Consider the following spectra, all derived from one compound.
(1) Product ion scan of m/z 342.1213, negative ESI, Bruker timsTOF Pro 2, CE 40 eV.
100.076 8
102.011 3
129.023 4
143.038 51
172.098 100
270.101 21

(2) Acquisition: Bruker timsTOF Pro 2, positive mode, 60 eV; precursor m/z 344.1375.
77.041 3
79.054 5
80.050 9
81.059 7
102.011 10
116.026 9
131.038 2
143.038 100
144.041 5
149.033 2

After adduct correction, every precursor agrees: 343.1286 from 342.1213 as [M-H]-, 343.1302 from 344.1375 as [M+H]+.
- Which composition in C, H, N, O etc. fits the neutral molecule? C15H22ClN3O4
- Give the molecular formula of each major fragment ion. from the [M+H]+ precursor, 143.038 C6H8ClN2+, 81.059 C5H7N+, 80.050 C5H6N+
- 2D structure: Cc1nn(CC(=O)N(CCC(=O)O)C2CCOCC2)c(C)c1Cl
